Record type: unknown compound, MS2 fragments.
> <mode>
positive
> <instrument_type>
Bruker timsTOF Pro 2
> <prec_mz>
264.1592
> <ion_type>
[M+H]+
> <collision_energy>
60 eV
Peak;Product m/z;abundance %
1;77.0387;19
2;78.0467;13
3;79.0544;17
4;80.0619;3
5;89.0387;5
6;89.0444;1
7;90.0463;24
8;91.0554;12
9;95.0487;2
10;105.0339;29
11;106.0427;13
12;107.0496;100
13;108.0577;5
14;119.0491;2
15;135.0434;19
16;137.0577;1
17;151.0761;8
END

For [M+H]+ the neutral molecule weighs 264.1592 - 1.0073 = 263.1519.
Formula: C15H21NO3, -0.8 ppm, RDBE 6 (one of 9 candidates at 10 ppm).
Interpreting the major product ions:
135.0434 C8H7O2+, loss of C7H15NO
107.0496 C7H7O+, loss of C8H15NO2; hydroxybenzyl
105.0339 C7H5O+, loss of C8H17NO2
90.0463 C7H6+, loss of C8H16NO3
79.0544 C6H7+, loss of C9H15NO3
78.0467 C6H6+, loss of C9H16NO3
77.0387 C6H5+, loss of C9H17NO3; phenyl
Parts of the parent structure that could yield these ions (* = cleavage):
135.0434 *c1ccc(OC)c(OC)c1
Structure: COc1ccc(CNC(=O)C2CC2(C)C)cc1OC (C15H21NO3).
